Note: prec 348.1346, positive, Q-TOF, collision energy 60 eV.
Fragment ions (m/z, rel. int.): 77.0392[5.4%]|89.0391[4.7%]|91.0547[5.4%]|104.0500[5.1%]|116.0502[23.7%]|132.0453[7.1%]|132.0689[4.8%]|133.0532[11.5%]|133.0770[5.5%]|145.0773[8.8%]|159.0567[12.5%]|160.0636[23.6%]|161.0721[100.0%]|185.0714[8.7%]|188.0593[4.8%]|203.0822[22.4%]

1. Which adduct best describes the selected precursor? [M+H]+
2. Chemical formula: C20H17N3O3
3. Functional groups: amide; lactam; benzene ring
4. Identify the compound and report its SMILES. CN1C(=O)CCc2cc(NC(=O)c3cc(-c4ccccc4)no3)ccc21
